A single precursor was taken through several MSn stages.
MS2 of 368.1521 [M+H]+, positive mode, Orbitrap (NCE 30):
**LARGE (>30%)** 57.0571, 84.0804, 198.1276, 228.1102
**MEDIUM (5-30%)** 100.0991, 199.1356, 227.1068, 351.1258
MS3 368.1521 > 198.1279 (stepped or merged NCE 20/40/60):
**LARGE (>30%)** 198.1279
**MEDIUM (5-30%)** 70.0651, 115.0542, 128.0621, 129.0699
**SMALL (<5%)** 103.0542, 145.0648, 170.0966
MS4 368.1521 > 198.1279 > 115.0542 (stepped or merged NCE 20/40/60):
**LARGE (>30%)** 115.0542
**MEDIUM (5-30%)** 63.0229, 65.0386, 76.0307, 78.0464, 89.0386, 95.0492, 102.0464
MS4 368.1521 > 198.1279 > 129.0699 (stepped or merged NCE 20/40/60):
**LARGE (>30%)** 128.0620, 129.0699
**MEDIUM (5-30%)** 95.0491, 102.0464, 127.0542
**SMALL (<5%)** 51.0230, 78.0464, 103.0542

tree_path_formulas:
C21H23ClN3O+ -(C7H7ClN2O)-> C14H16N+ -(C5H9N)-> C9H7+
C21H23ClN3O+ -(C7H7ClN2O)-> C14H16N+ -(C4H7N)-> C10H9+
Question: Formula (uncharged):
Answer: C21H22ClN3O
Question: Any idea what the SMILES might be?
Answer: N#Cc1ccc(OC2c3ccccc3CC2N2CCCC(N)C2)c(Cl)c1
